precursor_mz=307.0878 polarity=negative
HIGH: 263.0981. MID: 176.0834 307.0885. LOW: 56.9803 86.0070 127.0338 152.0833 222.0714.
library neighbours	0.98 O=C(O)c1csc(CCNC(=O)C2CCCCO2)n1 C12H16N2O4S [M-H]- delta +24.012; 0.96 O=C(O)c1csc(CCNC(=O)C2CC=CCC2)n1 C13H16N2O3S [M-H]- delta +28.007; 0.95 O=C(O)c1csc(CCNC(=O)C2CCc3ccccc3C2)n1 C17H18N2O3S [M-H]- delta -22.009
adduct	[M-H]-
formula	C13H16N4O3S
precursor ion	C13H15N4O3S-
fragments	263.0981 C12H15N4OS-, 127.0338 C5H7N2S-
smiles	O=C(O)c1csc(CCNC(=O)c2c(C)nn(C)c2C)n1
instrument	Orbitrap ID-X
collision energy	NCE 15%
